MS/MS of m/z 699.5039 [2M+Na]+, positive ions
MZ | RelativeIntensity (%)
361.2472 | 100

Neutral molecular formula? C19H34N2O3. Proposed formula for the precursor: C38H68N4NaO6+. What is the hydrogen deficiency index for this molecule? 4. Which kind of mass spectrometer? Bruker timsTOF Pro 2. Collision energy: 40 eV. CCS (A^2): 266.2.
